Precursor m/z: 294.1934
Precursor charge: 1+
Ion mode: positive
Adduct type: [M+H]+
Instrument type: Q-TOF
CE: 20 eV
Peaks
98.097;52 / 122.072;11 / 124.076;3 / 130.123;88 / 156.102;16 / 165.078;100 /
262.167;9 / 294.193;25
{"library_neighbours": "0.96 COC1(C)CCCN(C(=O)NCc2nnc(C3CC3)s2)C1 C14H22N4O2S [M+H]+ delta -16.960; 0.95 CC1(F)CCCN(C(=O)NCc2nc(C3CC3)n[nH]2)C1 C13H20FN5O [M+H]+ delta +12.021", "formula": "C14H23N5O2", "fragments": "165.078 C7H9N4O+, 130.123 C7H16NO+, 98.097 C6H12N+", "groups": "methoxy; urea; piperidine", "smiles": "C1CN(C(=O)NCc2nc(C3CC3)n[nH]2)CC(C)(OC)C1"}
